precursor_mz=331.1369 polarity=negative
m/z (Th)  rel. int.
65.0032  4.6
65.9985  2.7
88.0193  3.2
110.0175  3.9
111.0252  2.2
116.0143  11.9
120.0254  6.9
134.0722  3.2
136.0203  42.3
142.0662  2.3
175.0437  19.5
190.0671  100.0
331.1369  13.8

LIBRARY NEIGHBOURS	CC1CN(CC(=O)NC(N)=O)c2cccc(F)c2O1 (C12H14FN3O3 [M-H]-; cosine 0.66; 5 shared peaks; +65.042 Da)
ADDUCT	[M-H]-
CANDIDATE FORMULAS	C17H26F2S2 (-0.7 ppm), C16H22F2O5 (+1.9 ppm), C17H18F2N4O (-2.1 ppm); 26 CHNOPSFCl formulas within 5 ppm
FORMULA	C17H18F2N4O
RDBE	10
SMILES	Cc1ccc(N2CCCC(C(=O)Nc3ccc(F)cc3F)C2)nn1
INSTRUMENT	Orbitrap ID-X, MSn scans merged into one pseudo-MS2
COLLISION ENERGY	NCE 20/30/40/60 merged
